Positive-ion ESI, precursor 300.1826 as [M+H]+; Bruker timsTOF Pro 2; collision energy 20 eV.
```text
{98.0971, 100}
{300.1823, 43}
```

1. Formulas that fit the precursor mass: C16H21N5O (+2.4 ppm), C14H26N3O2P (-3.1 ppm), C16H29NS2 (+3.9 ppm), C13H27F2NO2S (+7.6 ppm), C13H25N5OS (-8.9 ppm); 16 CHNOPSFCl formulas within 10 ppm
2. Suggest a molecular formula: C16H21N5O
3. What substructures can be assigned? amide, secondary amine, benzene ring, pyrrolidine
4. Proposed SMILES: n1cncn1-c1cccc(CNC(=O)C2(CC)CCCN2)c1
